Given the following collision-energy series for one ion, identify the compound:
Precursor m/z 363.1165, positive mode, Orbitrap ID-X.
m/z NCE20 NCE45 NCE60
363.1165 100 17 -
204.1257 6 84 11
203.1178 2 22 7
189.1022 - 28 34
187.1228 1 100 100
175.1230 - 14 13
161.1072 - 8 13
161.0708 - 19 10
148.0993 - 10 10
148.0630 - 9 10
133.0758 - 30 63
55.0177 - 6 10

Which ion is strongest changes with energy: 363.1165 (C18H20FN2O3S+) at the low end, 187.1228 (C12H15N2+) at the high end.
Ion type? [M+H]+
Peak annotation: 204.1257 C12H16N2O+, 203.1178 C12H15N2O+, 189.1022 C11H13N2O+, 187.1228 C12H15N2+, 175.1230 C11H15N2+, 161.1072 C10H13N2+, 161.0708 C9H9N2O+, 148.0993 C9H12N2+
Which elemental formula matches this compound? C18H19FN2O3S
Give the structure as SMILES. Cc1ccc(NS(=O)(=O)c2ccc(F)cc2)cc1N1CCCCC1=O
